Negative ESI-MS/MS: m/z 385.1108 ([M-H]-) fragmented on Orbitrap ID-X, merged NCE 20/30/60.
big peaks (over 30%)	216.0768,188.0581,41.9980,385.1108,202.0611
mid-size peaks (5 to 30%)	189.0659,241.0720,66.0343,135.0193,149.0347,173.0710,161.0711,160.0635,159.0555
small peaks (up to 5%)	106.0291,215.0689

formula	C19H16F2N4O3
smiles	O=C(Cn1cc(-c2nc(C3CC3)no2)ccc1=O)NCc1ccc(F)cc1F
